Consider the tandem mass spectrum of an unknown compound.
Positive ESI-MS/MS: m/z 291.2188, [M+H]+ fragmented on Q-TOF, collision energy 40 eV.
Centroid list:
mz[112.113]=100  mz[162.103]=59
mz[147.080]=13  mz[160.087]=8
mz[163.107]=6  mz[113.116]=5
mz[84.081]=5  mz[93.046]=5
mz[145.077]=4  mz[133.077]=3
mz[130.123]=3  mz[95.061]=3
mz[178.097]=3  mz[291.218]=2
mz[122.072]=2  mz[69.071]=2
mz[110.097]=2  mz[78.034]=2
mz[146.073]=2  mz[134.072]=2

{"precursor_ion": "C16H27N4O+", "diagnostic_ions": "84.081 = tetrahydropyridinium (piperidine type)", "formula": "C16H26N4O", "rdbe": "6", "groups": "tertiary amine; aniline nitrogen; piperidine; pyrrolidine; pyrimidine", "smiles": "Cc1ccnc(N2CCC(OCCN3CCCCC3)C2)n1", "name": "4-methyl-2-{3-[2-(piperidin-1-yl)ethoxy]pyrrolidin-1-yl}pyrimidine"}
